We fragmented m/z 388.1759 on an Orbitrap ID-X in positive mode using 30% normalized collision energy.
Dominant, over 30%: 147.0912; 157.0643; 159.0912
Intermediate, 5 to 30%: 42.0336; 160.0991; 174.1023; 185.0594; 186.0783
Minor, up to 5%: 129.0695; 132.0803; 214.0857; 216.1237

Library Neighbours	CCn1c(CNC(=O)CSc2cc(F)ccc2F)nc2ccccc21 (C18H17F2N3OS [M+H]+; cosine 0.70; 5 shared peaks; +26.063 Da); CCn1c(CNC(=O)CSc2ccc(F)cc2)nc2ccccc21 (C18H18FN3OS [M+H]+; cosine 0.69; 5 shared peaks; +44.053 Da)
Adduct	[M+H]+
Neutral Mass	387.1695
Candidate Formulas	C14H25N7O4S (-0.6 ppm), C22H21N5O2 (-2.3 ppm), C11H26FN7O5S (-3.6 ppm); 42 CHNOPSFCl formulas within 5 ppm
Formula	C22H21N5O2
Groups	amide; benzene ring
Smiles	Cc1ccc(-n2nnnc2CNC(=O)COc2ccc3ccccc3c2)cc1C
